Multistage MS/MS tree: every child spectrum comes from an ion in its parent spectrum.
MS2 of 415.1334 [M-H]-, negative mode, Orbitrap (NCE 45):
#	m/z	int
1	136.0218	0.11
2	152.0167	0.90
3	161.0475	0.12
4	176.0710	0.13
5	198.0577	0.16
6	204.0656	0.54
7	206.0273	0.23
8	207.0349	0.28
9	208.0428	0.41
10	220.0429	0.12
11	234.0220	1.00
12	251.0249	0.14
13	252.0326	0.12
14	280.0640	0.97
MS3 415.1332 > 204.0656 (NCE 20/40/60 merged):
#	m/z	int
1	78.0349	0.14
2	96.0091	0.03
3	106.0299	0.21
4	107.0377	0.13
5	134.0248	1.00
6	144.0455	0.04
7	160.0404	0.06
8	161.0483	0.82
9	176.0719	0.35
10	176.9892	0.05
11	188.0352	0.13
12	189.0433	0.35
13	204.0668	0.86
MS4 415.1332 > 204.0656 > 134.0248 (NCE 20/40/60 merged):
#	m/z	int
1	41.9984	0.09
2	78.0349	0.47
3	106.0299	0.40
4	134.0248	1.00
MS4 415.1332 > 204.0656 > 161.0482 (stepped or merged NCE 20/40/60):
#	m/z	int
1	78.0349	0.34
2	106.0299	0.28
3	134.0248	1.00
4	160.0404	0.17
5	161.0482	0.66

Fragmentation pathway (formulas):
C21H23N2O5S- -(C10H13NO2S)-> C11H10NO3- -(C4H6O)-> C7H4NO2-
C21H23N2O5S- -(C10H13NO2S)-> C11H10NO3- -(C2H3O)-> C9H7NO2-
Formula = C21H24N2O5S
Smiles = CCOC(=O)c1cc(CC)sc1NC(=O)C1CC(=O)N(c2ccc(OC)cc2)C1
